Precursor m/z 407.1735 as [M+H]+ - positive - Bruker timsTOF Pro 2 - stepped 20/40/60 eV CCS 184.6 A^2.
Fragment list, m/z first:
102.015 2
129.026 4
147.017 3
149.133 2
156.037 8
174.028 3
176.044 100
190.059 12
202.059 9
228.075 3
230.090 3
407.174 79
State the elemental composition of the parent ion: C17H26F3N4O2S+
Main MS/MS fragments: 202.059 C8H7F3N3+, 190.059 C7H7F3N3+, 176.044 C6H5F3N3+
Peak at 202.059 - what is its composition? C8H7F3N3+
The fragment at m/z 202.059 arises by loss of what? C9H19NO2S
Formula: C17H25F3N4O2S
How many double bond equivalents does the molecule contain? 6
Groups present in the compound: aniline nitrogen, sulfonamide, piperidine, pyrimidine, trifluoromethyl
State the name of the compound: 1-methanesulfonyl-2-{1-[4-(trifluoromethyl)pyrimidin-2-yl]piperidin-4-yl}azepane
Enter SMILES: CS(=O)(=O)N1CCCCCC1C1CCN(c2nccc(C(F)(F)F)n2)CC1
